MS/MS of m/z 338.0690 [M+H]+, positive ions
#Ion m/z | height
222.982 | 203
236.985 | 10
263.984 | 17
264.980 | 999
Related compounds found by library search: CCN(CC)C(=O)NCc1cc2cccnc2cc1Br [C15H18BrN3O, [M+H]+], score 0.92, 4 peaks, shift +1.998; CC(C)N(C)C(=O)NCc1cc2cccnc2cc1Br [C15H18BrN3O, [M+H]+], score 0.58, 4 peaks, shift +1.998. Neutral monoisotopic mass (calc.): 337.0620. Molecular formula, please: C15H15NO6S. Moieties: carboxylic acid; sulfonamide; benzene ring; morpholine; furan. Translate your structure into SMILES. O=C(O)c1cccc(S(=O)(=O)N2CCOCC2c2ccco2)c1. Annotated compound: 3-{[3-(furan-2-yl)morpholin-4-yl]sulfonyl}benzoic acid. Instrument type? Bruker timsTOF Pro 2. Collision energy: 40 eV. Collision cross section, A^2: 173.3.
